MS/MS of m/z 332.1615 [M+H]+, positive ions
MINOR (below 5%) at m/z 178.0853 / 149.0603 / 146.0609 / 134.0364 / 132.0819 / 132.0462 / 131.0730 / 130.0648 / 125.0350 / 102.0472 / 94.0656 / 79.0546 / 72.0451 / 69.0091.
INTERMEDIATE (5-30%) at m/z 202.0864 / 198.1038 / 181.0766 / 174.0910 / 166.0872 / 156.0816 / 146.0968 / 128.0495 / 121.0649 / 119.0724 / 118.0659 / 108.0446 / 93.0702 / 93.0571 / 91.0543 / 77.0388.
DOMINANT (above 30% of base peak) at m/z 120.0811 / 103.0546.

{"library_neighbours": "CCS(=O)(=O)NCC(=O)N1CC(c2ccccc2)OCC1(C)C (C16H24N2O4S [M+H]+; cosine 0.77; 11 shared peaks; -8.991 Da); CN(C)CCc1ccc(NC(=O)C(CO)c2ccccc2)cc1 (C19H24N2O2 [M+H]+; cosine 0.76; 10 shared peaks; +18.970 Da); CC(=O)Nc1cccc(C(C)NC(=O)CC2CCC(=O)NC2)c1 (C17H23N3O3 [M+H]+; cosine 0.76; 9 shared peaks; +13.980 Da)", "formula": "C17H21N3O4", "precursor_ion": "C17H22N3O4+", "fragments": "202.0864 C12H12NO2+; 120.0811 C8H10N+; 108.0446 C6H6NO+; 103.0546 C8H7+; 77.0388 C6H5+", "diagnostic_ions": "91.0543 = benzyl/tropylium; 77.0388 = phenyl", "groups": "carboxylic acid, amide, benzene ring", "smiles": "CC(C)c1noc(CCC(=O)Nc2ccc(C(C)C(=O)O)cc2)n1", "instrument": "Bruker timsTOF Pro 2", "collision_energy": "60 eV", "ccs": "188.3"}
